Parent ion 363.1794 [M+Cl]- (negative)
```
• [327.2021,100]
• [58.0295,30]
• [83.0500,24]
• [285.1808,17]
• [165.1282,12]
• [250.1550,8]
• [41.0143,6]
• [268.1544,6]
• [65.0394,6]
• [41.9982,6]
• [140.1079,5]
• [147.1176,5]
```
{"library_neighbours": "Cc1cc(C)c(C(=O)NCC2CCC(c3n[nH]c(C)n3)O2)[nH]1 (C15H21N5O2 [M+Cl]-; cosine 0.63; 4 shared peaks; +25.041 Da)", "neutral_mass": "328.2111", "candidate_formulas": "C10H29ClN8O2 (-0.6 ppm), C16H29FN4S (+0.9 ppm), C14H31F2N2O2P (+2.7 ppm), C15H28N4O4 (-3.2 ppm), C13H27F3N4O2 (+4.2 ppm); 9 CHNOPSFCl formulas within 5 ppm", "formula": "C15H28N4O4", "neutral_losses": "ClH (hydrogen chloride) to 327.2021", "class": "Organic acids and derivatives > Carboxylic acids and derivatives > Amino acids, peptides, and analogues", "groups": "carboxylic acid, amide, alcohol, guanidine", "smiles": "CCC(CC)C(NC(C)=O)C1C(N=C(N)N)CC(C(=O)O)C1O", "name": "Peramivir", "instrument": "Orbitrap ID-X, MSn scans merged into one pseudo-MS2", "collision_energy": "stepped or merged NCE 15/20/40/60"}
